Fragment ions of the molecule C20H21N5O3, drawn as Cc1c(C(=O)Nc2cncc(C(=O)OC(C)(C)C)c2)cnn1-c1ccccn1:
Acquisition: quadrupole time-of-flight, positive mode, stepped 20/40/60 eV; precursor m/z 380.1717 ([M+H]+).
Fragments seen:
[(78.0339) 16; (131.0618) 3; (139.0510) 4; (140.0348) 3; (145.0402) 11; (160.0875) 3; (165.0300) 6; (186.0669) 92; (278.1035) 4; (306.0985) 8; (324.1097) 100]
Collision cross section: 206.4
